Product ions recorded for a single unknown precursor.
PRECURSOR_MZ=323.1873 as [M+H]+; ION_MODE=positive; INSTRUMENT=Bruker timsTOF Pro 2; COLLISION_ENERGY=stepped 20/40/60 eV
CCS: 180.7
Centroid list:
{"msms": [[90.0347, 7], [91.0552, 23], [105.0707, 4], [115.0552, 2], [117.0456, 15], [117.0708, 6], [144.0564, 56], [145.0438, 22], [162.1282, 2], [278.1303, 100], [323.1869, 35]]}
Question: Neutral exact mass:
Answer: 322.1794
Question: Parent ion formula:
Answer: C19H23N4O+
Question: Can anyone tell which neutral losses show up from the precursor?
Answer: C2H7N (dimethylamine or ethylamine) to 278.1303
Question: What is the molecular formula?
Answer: C19H22N4O
Question: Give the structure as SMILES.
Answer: c12cccc(C(=O)NC(Cc3ccccc3)CN(C)C)c1[nH]nc2
Question: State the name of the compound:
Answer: N-[1-(dimethylamino)-3-phenylpropan-2-yl]-1H-indazole-7-carboxamide
